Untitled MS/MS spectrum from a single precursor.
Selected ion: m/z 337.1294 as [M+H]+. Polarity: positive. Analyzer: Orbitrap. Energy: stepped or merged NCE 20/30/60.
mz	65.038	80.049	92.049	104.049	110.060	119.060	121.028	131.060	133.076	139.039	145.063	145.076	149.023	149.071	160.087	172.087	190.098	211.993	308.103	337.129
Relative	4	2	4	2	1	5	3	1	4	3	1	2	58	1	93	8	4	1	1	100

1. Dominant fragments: 172.087 C10H10N3+, 160.087 C9H10N3+, 149.023 C8H5O3+, 121.028 C7H5O2+, 92.049 C6H6N+, 65.038 C5H5+
2. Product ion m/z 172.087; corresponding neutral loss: C8H7NO3
3. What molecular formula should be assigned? C18H16N4O3
4. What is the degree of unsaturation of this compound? 13
5. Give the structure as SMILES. n1cc2c(n3nc(C)cc13)CCN(C(=O)c1ccc3c(c1)OCO3)C2
